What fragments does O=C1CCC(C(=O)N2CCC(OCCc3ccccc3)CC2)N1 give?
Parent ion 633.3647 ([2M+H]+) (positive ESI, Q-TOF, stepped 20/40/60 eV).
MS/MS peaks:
84.045(5) / 84.082(14) / 105.071(5) / 125.072(2) / 195.113(15)
206.155(8) / 317.187(100)
